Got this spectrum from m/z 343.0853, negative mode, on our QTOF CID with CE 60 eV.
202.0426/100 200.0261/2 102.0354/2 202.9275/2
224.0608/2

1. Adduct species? [M-H]-
2. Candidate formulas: C18H17ClN2O3 (-0.6 ppm), C9H21N4O6PS (+1.8 ppm), C16H22ClO4P (-5.4 ppm), C9H18FN4O7P (+8.3 ppm), C13H23ClFO5P (-8.7 ppm); 93 CHNOPSFCl formulas within 10 ppm
3. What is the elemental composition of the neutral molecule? C18H17ClN2O3
4. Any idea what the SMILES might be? O=C(O)C1CCN(C(=O)c2cc(C3CC3)nc3ccc(Cl)cc23)C1
